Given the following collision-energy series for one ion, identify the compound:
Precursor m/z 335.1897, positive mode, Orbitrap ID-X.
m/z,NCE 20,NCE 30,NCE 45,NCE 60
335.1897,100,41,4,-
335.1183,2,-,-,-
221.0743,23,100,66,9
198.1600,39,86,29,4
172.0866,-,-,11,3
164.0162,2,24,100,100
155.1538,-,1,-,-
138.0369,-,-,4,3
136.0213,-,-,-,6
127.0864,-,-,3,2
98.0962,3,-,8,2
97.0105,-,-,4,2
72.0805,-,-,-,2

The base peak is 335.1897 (C17H27N4OS+) when the collision energy is low and 164.0162 (C8H6NOS+) when it is high.
Adduct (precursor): [M+H]+. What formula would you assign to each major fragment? 221.0743 C11H13N2OS+, 198.1600 C10H20N3O+, 164.0162 C8H6NOS+. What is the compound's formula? C17H26N4OS. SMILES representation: CCN1CCN(CCCNC(=O)c2cc3sccc3n2C)CC1.
